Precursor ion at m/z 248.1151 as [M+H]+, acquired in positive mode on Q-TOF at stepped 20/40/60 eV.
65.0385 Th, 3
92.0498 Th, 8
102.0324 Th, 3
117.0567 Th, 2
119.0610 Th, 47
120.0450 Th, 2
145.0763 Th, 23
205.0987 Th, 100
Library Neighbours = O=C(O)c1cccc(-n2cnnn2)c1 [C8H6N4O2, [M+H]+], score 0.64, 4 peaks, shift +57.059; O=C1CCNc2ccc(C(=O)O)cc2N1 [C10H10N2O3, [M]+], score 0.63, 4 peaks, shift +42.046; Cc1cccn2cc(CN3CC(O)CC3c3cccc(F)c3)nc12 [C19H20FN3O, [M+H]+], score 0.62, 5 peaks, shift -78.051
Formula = C11H13N5O2
Fragments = 92.0498 C6H6N+
Name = 2-methoxy-N-[4-(1H-1,2,3,4-tetrazol-5-yl)phenyl]propanamide
Smiles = COC(C)C(=O)Nc1ccc(-c2nnn[nH]2)cc1
